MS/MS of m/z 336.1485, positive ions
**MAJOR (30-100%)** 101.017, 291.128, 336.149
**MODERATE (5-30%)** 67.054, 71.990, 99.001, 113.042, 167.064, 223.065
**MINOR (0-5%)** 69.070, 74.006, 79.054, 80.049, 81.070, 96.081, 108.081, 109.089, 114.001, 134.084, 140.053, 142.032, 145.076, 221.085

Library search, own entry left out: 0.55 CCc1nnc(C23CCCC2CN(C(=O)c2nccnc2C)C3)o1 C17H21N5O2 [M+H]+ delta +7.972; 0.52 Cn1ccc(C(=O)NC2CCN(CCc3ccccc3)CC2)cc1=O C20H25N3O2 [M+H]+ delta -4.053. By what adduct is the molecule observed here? [M+H]+. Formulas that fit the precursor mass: C15H21N5O2S (-1.1 ppm), C13H15F2N9 (-1.9 ppm), C12H22FN5O3S (-4.5 ppm); 22 CHNOPSFCl formulas within 5 ppm. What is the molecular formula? C15H21N5O2S. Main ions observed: 291.128 C14H19N4OS+, 223.065 C9H11N4OS+, 67.054 C5H7+. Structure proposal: NC(=O)C1(O)CCN(c2nn3cc(C4CCCC4)nc3s2)CC1. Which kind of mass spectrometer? Orbitrap ID-X. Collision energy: stepped or merged NCE 20/60.
